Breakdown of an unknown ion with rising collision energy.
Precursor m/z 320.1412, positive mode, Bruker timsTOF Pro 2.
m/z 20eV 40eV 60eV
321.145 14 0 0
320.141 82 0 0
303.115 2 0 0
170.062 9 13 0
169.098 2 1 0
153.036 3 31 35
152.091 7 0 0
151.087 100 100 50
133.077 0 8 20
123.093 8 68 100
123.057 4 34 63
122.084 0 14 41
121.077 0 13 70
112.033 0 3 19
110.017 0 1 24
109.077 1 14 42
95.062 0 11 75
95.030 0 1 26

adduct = [M+H]+
formula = C16H18FN3O3
smiles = COc1cccc(C(=O)NC2(c3nc(C)c[nH]3)CCOC2)c1F
name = 2-fluoro-3-methoxy-N-[3-(4-methyl-1H-imidazol-2-yl)oxolan-3-yl]benzamide
